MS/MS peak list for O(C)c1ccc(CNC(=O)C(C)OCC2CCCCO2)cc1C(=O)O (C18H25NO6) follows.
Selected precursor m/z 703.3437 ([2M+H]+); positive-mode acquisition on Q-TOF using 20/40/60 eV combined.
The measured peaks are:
(133.028 3)  (149.061 6)  (165.055 100)  (334.167 6)  (352.174 89)
Ion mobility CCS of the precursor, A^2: 260.7
